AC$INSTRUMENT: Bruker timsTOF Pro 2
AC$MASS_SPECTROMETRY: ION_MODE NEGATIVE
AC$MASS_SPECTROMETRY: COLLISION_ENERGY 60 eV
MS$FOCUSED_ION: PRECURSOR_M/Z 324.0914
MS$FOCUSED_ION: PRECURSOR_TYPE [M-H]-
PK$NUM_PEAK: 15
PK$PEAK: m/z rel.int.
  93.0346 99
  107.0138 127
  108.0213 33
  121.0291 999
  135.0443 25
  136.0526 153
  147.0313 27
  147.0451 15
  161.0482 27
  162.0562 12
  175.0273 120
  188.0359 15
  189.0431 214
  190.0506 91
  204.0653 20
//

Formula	C15H19NO5S
Smiles	CCOc1ccc(C(=O)NC2(C(=O)O)CCSC2)cc1OC
Name	3-(4-ethoxy-3-methoxybenzamido)thiolane-3-carboxylic acid
